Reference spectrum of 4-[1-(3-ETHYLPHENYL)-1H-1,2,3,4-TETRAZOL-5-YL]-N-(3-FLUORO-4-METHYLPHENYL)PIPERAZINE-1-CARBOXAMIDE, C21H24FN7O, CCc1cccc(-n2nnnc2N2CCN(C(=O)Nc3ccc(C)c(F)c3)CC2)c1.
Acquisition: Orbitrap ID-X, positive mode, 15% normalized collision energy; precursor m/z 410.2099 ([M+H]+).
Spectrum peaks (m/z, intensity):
strong (>30%): 231.1608 259.1669 [C13H19N6+]
medium (5-30%): 257.1400 85.0759 [C4H9N2+] 410.2102 [C21H25FN7O+] 236.1197 [C12H15FN3O+] 83.0603 [C4H7N2+] 382.2040 111.0552 [C5H7N2O+] 332.1508 122.0964 69.0572 [C4H7N+] 237.1275
weak (<5%): 188.1184 [C11H14N3+] 120.0808 195.0928 [C10H12FN2O+]
